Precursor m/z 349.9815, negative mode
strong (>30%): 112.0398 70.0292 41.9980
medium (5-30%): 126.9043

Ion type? [M+Cl]-. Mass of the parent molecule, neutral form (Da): 315.0120. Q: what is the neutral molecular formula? C12H14INO. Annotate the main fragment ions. 126.9043 I-, 70.0292 C3H4NO-, 41.9980 CNO-. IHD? 6. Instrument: Orbitrap ID-X. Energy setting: 60% (normalized).
